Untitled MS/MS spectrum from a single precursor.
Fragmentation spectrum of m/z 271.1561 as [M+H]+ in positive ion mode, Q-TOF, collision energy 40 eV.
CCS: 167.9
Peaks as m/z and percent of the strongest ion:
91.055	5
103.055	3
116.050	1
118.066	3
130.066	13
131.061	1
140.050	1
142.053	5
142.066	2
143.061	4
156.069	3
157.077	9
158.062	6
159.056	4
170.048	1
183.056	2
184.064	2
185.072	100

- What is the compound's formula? C15H18N4O
- Which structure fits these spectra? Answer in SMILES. Cc1ccccc1-n1cc(C(=O)N2CCC(N)C2)cn1
